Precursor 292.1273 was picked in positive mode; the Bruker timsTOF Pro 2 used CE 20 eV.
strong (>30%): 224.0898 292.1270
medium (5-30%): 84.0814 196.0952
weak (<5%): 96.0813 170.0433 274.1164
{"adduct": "[M+H]+", "formula": "C12H16F3N3O2", "diagnostic_ions": "84.0814 = tetrahydropyridinium (piperidine type)", "smiles": "O=C(COCC(F)(F)F)N1CCCC(n2cccn2)C1"}
